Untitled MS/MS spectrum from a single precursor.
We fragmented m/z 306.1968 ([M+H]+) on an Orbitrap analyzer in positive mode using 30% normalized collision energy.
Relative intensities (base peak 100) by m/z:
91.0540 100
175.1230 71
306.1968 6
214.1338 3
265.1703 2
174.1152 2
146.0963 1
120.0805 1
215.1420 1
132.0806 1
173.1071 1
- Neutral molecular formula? C20H23N3
- Assigned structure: N#CCC1CN(Cc2ccccc2)CCN1Cc1ccccc1
